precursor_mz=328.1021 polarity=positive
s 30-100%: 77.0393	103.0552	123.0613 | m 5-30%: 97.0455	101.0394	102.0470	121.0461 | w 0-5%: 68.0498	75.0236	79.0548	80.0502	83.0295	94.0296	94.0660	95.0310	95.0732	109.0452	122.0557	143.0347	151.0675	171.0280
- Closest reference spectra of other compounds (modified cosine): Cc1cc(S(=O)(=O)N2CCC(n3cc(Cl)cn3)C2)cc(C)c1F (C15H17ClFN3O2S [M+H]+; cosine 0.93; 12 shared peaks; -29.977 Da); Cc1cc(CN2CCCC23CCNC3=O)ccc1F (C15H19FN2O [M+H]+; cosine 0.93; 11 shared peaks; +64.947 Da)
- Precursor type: [M+H]+
- If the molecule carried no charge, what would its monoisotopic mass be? 327.0941
- Formulas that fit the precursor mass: C15H18FNO4S (+2.3 ppm), C8H13ClF3N9 (+4.2 ppm), C13H15F2N5OS (-5.2 ppm), C9H19Cl2N7O2 (-8.9 ppm), C8H10F5N9 (-9.5 ppm); 62 CHNOPSFCl formulas within 10 ppm
- Give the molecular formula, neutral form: C15H18FNO4S
- Exercise: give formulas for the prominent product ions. 123.0613 C8H8F+; 121.0461 C8H6F+; 95.0732 C6H9N+
- Output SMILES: Cc1cc(S(=O)(=O)N2C3CCC2C(C(=O)O)C3)cc(C)c1F
- MS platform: Bruker timsTOF Pro 2
- CE: 60 eV
- CCS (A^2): 168.2
